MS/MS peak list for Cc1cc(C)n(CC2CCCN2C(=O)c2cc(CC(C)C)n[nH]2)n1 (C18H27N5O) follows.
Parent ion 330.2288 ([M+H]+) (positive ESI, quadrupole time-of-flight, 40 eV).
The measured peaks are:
84.081 / 0.20 C5H10N+
151.087 / 0.90 C8H11N2O+
191.105 / 0.03 C10H13N3O+
234.160 / 1.00 C13H20N3O+
CCS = 186.7
